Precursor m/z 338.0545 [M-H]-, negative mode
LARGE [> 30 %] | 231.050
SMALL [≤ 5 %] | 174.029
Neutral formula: C10H12F3N5O3S
Which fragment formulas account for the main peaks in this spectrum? 231.050 C8H6F3N4O-
Loss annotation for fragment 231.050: C2H5NO2S
Which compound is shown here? N-(2-{3-[1-methyl-3-(trifluoromethyl)-1H-pyrazol-4-yl]-1,2,4-oxadiazol-5-yl}ethyl)methanesulfonamide
Tentative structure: Cn1cc(-c2noc(CCNS(C)(=O)=O)n2)c(C(F)(F)F)n1
Instrument: Bruker timsTOF Pro 2
CE: 20 eV
Collision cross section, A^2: 176.9
